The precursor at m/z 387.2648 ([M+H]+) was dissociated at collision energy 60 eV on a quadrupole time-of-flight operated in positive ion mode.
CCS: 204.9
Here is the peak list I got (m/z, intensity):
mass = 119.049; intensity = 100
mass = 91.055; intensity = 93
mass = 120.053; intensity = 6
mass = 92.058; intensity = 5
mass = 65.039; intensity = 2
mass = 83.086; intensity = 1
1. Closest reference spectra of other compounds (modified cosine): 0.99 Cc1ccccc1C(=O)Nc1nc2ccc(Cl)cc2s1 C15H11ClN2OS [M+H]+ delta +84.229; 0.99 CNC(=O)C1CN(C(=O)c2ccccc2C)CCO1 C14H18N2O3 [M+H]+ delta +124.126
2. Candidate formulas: C16H34N8OS (-0.3 ppm), C14H36FN6O3P (+1.2 ppm), C23H34N2O3 (+1.5 ppm), C21H36F2N2S (+2.1 ppm), C28H34O (-8.9 ppm); 31 CHNOPSFCl formulas within 10 ppm
3. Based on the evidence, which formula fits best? C23H34N2O3
4. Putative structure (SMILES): CCC(OC1CCCCC1)C(=O)NC1CCN(C(=O)c2ccc(C)cc2)CC1
